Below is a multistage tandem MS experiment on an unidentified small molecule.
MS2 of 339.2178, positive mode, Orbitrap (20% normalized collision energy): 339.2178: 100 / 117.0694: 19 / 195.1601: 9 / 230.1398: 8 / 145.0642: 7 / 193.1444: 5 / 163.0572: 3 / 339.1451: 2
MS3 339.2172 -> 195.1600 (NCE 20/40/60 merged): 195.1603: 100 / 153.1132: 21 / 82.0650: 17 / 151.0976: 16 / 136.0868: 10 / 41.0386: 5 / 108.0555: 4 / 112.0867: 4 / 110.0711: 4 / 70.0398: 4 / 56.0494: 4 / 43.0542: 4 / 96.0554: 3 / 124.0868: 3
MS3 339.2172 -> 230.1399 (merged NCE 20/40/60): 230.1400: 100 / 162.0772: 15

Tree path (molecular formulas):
C20H27N4O+ -(C10H8O)-> C10H19N4+
Question: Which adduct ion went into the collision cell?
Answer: [M+H]+
Question: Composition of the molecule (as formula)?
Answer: C20H26N4O
Question: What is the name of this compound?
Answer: 1-(1-PHENYLCYCLOPROPANECARBONYL)-4-(4-PROPYL-4H-1,2,4-TRIAZOL-3-YL)PIPERIDINE
Question: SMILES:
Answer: CCCn1cnnc1C1CCN(C(=O)C2(c3ccccc3)CC2)CC1
